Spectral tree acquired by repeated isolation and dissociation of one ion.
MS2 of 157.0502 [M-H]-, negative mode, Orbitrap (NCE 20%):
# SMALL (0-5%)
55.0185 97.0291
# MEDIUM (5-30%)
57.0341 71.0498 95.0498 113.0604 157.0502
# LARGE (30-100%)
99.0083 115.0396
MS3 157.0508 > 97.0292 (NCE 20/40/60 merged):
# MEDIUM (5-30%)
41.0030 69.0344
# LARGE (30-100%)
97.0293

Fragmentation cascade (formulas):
C7H9O4- -(C2H4O2)-> C5H5O2-
Question: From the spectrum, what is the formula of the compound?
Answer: C7H10O4
Question: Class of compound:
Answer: Medium-chain keto acids and derivatives
Question: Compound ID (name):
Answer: 4,6-DIOXOHEPTANOIC ACID
Question: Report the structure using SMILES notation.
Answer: CC(=O)CC(=O)CCC(=O)O
